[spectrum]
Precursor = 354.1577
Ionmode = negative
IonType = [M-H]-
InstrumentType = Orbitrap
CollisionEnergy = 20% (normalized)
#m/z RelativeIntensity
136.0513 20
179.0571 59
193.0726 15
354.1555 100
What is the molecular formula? C18H21N5O3
What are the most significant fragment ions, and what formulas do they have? 193.0726 C8H9N4O2-; 179.0571 C7H7N4O2-
Give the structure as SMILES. CC(C)c1ccc(NC(=O)Cn2cnc3c2c(=O)n(C)c(=O)n3C)cc1
